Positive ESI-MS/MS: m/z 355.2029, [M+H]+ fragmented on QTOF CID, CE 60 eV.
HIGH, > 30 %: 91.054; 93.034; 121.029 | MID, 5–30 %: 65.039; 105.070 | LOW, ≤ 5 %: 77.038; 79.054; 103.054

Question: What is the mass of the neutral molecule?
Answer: 354.1943
Question: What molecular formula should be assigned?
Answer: C21H26N2O3
Question: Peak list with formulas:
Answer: 121.029 C7H5O2+, 105.070 C8H9+, 93.034 C6H5O+, 91.054 C7H7+, 65.039 C5H5+
Question: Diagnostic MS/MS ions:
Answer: 91.054 = benzyl/tropylium
Question: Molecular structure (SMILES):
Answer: CC(C)C(CNC(=O)CNC(=O)c1ccc(O)cc1)Cc1ccccc1
